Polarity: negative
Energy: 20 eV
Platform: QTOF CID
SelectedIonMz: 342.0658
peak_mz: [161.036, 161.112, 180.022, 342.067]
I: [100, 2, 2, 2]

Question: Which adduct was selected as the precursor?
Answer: [M-H]-
Question: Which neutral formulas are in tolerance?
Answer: C17H14ClN3O3 (+2.1 ppm), C16H19Cl2NO3 (-3.3 ppm), C10H11ClFN9O2 (+6.6 ppm), C11H21NO7S2 (-8.4 ppm); 95 CHNOPSFCl formulas within 10 ppm
Question: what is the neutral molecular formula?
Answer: C17H14ClN3O3
Question: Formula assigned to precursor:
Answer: C17H13ClN3O3-
Question: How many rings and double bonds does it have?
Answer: 12
Question: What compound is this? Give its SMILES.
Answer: O=C(CCn1[nH]c(=O)c2ccccc2c1=O)Nc1cccc(Cl)c1
